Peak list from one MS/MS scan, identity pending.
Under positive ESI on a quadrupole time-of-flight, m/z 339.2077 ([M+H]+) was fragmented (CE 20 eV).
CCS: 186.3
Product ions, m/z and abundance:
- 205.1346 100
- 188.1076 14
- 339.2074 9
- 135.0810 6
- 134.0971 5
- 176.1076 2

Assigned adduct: [M+H]+. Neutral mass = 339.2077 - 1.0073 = 338.2004 Da.
29 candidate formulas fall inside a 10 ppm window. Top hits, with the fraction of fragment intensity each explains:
C18H27FN2O3 -0.4 ppm, 100%
C21H26N2O2 +2.9 ppm, 100%
C18H30N2O2S -7.0 ppm, 100%
Tie-break: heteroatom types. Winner C21H26N2O2 (+2.9 ppm, RDBE 10); runner-up C18H27FN2O3 needs more element kinds.
Observed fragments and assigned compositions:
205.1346 C12H17N2O+, loss of C9H10O
188.1076 C12H14NO+, loss of C9H13NO
135.0810 C9H11O+, loss of C12H16N2O
134.0971 C9H12N+, loss of C12H15NO2
Substructures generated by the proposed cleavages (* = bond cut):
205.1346 *NCCC(=O)N1CCc2ccccc2C1
188.1076 *CCC(=O)N1CCc2ccccc2C1
135.0810 *C(C)(CO)c1ccccc1
134.0971 *N1CCc2ccccc2C1
Formula C21H26N2O2 - structure N(CCC(=O)N1CCc2ccccc2C1)C(C)(CO)c1ccccc1.
WARNING: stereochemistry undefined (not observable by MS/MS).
